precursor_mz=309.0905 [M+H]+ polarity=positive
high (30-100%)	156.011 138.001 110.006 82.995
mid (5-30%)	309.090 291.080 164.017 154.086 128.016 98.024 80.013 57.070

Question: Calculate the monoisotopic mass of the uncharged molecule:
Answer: 308.0831
Question: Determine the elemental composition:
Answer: C14H16N2O4S
Question: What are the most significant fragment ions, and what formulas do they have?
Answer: 156.011 C6H6NO2S+, 154.086 C8H12NO2+, 138.001 C6H4NOS+, 110.006 C5H4NS+, 98.024 C4H4NO2+
Question: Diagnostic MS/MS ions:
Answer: 57.070 = butyl cation
Question: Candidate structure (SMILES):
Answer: OC(=O)c1cccnc1SC1CC(=O)N(CCCC)C1=O
Question: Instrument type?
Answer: Orbitrap ID-X, MSn scans merged into one pseudo-MS2
Question: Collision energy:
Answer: merged NCE 20/30/40/60
